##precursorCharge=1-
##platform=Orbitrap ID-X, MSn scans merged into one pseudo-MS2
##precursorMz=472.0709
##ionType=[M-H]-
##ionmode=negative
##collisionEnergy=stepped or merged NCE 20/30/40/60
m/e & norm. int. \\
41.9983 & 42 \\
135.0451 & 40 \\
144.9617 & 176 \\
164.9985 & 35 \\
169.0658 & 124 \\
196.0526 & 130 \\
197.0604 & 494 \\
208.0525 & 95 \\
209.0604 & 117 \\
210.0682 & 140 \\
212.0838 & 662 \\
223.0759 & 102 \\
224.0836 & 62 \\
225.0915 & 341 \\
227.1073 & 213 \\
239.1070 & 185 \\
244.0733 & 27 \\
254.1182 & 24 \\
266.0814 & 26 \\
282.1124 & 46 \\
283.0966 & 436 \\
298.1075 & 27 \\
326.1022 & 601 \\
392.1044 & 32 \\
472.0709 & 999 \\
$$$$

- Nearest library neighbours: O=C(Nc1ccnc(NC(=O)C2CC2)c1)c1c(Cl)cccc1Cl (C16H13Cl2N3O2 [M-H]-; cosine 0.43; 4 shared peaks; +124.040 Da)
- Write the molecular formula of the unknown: C24H21Cl2NO5
- Fragment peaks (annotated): 326.1022 C18H16NO5-; 283.0966 C17H15O4-; 227.1073 C15H15O2-; 225.0915 C15H13O2-; 197.0604 C13H9O2-
- Structure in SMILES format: COc1cccc(OC)c1-c1ccc(CC(NC(=O)c2c(Cl)cccc2Cl)C(=O)O)cc1
